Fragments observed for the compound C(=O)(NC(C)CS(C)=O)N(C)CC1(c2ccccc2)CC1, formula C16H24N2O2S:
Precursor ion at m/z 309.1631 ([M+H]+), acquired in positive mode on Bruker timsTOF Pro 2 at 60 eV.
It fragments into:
(77.039, 15) <C6H5+>; (91.055, 100) <C7H7+>; (103.055, 72) <C8H7+>; (115.055, 11) <C9H7+>; (115.087, 7) <C5H11N2O+>; (116.062, 21) <C9H8+>; (117.058, 3); (127.055, 3) <C10H7+>; (128.062, 7) <C10H8+>; (129.070, 12) <C10H9+>; (131.073, 3) <C9H9N+>; (131.086, 11) <C10H11+>; (132.082, 8) <C9H10N+>; (158.061, 3) <C10H8NO+>.
